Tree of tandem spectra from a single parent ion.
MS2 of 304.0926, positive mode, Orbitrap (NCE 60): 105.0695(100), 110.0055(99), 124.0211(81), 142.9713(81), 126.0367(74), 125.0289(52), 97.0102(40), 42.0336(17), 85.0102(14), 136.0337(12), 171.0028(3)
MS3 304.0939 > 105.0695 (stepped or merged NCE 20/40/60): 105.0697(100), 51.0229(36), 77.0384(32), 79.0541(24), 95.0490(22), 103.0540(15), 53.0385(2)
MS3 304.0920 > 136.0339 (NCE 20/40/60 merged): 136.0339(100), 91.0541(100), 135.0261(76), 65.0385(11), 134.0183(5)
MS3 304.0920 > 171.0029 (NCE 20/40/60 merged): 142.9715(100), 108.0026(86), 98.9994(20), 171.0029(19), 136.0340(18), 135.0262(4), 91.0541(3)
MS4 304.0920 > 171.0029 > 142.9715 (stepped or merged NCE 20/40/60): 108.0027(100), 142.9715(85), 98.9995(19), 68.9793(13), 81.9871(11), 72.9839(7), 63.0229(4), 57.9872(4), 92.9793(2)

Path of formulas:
C15H18N3S2+ -(C7H9N3S2)-> C8H9+
ADDUCT	[M+H]+
FORMULA	C15H17N3S2
SMILES	c1ccccc1CCNC(=S)NN=C(C)c1cccs1
